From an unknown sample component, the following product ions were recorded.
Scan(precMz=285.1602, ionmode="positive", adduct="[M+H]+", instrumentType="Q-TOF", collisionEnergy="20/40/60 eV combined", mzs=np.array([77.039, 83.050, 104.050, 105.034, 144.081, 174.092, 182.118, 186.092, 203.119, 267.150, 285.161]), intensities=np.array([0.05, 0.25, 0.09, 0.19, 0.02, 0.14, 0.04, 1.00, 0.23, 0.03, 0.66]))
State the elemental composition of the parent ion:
C17H21N2O2+
Can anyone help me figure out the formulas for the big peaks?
203.119 C12H15N2O+, 186.092 C12H12NO+, 174.092 C11H12NO+, 83.050 C5H7O+, 77.039 C6H5+
m/z 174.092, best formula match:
C11H12NO+
Precursor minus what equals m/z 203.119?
C5H6O
Substructure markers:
77.039 = phenyl
What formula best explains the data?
C17H20N2O2
Present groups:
amide, benzene ring
Enter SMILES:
c1(C)oc(-c2ccccc2)nc1CCNC(=O)C1CCC1
